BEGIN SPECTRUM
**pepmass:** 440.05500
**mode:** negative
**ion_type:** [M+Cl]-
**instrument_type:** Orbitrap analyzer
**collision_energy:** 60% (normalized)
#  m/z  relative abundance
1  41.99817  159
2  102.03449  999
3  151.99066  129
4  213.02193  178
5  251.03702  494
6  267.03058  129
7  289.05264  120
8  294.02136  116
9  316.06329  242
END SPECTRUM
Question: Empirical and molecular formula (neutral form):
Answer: C20H15ClF3N3O
Question: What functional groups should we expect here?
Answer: nitrile; urea; benzene ring; trifluoromethyl; aryl chloride
Question: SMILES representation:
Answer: c1cc2c(cc1Cl)C(c1ccc(C#N)cc1)(C1CC1)N(CC(F)(F)F)C(=O)N2
